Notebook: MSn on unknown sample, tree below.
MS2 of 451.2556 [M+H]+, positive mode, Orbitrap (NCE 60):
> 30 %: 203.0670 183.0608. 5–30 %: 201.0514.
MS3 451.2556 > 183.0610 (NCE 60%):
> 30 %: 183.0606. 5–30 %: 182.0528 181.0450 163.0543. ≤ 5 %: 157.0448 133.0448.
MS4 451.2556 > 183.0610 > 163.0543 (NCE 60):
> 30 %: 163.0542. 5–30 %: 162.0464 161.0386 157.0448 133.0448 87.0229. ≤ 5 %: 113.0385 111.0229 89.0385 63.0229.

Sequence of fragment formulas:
C28H33F2N2O+ -(C15H25FN2O)-> C13H8F+ -(FH)-> C13H7+
formula	C28H32F2N2O
smiles	Fc1ccc(C(OCCN2CCN(CCCc3ccccc3)CC2)c2ccc(F)cc2)cc1
name	Vanoxerine
